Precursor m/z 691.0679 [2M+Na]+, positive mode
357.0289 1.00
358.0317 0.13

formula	C12H15ClN2O5S
smiles	N(C)C(=O)c1cc(Cl)c(C)c(S(=O)(=O)NCCC(=O)O)c1
instrument	Bruker timsTOF Pro 2
collision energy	stepped 20/40/60 eV
ccs	246.5
